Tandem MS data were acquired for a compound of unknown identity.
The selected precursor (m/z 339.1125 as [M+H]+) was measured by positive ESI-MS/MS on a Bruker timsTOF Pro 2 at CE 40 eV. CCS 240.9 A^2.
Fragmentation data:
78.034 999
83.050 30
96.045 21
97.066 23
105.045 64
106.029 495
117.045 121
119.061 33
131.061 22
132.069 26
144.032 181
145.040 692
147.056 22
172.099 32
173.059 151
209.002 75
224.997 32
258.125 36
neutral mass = 338.1049
precursor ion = C14H19N4O4S+
fragments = 258.125 C14H16N3O2+, 209.002 C8H5N2O3S+, 145.040 C8H5N2O+, 119.061 C7H7N2+, 117.045 C7H5N2+, 106.029 C6H4NO+, 83.050 C5H7O+, 78.034 C5H4N+
formula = C14H18N4O4S
rdbe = 8
groups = amide, sulfonamide, pyridine, imidazole
smiles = CC1(CNC(=O)c2nc(S(N)(=O)=O)c3ccccn23)CCOC1
